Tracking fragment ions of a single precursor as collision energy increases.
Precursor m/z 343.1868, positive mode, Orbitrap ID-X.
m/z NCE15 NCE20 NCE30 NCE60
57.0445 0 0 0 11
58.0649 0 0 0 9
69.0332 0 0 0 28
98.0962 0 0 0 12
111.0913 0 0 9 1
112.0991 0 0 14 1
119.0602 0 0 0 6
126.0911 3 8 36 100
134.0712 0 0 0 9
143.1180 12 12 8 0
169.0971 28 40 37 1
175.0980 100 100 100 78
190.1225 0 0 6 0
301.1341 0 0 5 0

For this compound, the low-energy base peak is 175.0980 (C9H11N4+) and the high-energy base peak is 126.0911 (C7H12NO+).
1. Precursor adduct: [M+H]+
2. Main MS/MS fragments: 175.0980 C9H11N4+, 169.0971 C8H13N2O2+, 143.1180 C7H15N2O+, 126.0911 C7H12NO+, 112.0991 C6H12N2+, 98.0962 C6H12N+, 69.0332 C4H5O+, 57.0445 C2H5N2+
3. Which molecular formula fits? C17H22N6O2
4. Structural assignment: n1[nH]c(C)nc1-c1cccc(NC(=O)NC(C)CN2CCCC2=O)c1
